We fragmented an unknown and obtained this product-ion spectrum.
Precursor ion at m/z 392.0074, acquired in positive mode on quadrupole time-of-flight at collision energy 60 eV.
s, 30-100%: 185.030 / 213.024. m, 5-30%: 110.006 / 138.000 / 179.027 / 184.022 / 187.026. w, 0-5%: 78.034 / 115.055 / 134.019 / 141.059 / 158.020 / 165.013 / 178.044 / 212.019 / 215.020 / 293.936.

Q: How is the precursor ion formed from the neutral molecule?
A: [M+H]+
Q: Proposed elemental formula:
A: C16H14BrN3O2S
Q: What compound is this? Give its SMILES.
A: O=C1CN(C(=O)c2cccnc2Sc2ccc(Br)cc2)CCN1
Q: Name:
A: 4-{2-[(4-bromophenyl)sulfanyl]pyridine-3-carbonyl}piperazin-2-one
